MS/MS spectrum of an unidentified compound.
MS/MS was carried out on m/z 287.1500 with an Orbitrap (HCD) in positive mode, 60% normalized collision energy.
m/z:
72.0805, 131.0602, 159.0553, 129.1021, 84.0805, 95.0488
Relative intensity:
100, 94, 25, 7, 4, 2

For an [M+H]+ ion, the uncharged species has mass 287.1500 - 1.0073 = 286.1427 Da.
14 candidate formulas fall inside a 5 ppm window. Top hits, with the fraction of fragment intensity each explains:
C15H18N4O2 -0.9 ppm, 100%
C8H18N10S -3.3 ppm, 85%
C8H15FN10O +4.5 ppm, 100%
Fragment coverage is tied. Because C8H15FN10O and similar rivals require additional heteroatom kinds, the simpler C15H18N4O2 is chosen (-0.9 ppm; RDBE 9).
Fragment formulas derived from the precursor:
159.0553 C9H7N2O+, loss of C6H12N2O
131.0602 C8H7N2+, loss of C7H12N2O2
129.1021 C6H13N2O+, loss of C9H6N2O
84.0805 C5H10N+, loss of C10H9N3O2
72.0805 C4H10N+, loss of C11H9N3O2
Formula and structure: C15H18N4O2; O=C(Cc1ccc2[nH]ncc2c1)NCC(=O)N1CCCC1
